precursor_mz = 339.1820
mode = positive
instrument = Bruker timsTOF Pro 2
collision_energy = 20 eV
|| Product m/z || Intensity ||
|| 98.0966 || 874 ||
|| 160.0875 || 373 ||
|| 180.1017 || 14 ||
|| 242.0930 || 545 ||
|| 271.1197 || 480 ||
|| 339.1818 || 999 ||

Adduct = [M+H]+
Formula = C19H22N4O2
Fragments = 271.1197 C14H15N4O2+; 242.0930 C13H12N3O2+; 160.0875 C9H10N3+; 98.0966 C6H12N+
Rdbe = 11
Groups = amide; lactam; benzene ring; pyrazole
Smiles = O=C(Nc1cccc(-c2ccn[nH]2)c1)C1CC(=O)N(C2CCCC2)C1
